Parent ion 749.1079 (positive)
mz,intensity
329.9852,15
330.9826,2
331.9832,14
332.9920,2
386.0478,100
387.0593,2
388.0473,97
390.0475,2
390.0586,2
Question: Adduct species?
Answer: [2M+Na]+
Question: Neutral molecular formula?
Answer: C16H18BrN3O2
Question: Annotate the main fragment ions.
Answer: 386.0478 C16H18BrN3NaO2+, 329.9852 C12H10BrN3NaO2+
Question: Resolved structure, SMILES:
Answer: c1ccc(Br)c(N2CCC(c3nc(C(C)(C)C)no3)C2=O)c1
Question: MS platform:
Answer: Bruker timsTOF Pro 2
Question: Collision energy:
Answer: stepped 20/40/60 eV
Question: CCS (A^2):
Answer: 247.3
